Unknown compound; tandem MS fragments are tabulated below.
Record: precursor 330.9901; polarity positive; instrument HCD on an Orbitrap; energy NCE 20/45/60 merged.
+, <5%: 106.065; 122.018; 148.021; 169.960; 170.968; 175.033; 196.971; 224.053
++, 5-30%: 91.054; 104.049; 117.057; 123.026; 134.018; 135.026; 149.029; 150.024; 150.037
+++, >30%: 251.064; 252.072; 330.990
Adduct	[M+H]+
Precursor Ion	C15H12BrN2S+
Fragments	252.072 C15H12N2S+, 251.064 C15H11N2S+
Formula	C15H11BrN2S
Rdbe	11
Smiles	c1(Nc2ccc(Br)cc2)nc(-c2ccccc2)cs1
